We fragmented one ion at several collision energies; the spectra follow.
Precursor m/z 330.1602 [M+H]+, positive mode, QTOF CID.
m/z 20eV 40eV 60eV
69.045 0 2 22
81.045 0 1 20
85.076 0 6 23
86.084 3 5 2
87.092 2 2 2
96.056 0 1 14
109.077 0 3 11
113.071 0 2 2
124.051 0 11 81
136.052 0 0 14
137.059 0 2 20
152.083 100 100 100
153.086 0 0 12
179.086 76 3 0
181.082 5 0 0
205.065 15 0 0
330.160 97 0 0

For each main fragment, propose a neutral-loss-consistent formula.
205.065 C7H13N2O3S+; 179.086 C6H15N2O2S+; 152.083 C7H10N3O+; 136.052 C6H6N3O+; 124.051 C5H6N3O+; 109.077 C6H9N2+; 96.056 C4H6N3+; 85.076 C4H9N2+
Which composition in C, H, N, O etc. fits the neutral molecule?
C13H23N5O3S
Enter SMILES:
CCc1nn(C)cc1NC(=O)N1CCN(S(=O)(=O)CC)CC1
